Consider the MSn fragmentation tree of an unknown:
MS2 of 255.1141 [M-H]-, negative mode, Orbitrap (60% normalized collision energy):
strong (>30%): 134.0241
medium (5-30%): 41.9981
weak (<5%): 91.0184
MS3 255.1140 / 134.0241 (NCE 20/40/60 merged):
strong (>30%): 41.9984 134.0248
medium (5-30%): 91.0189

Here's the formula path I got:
C15H15N2O2-, minus C8H11N gives C7H4NO2-
FORMULA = C15H16N2O2
SMILES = CCC(=O)Nc1cccc(OCc2cccnc2)c1
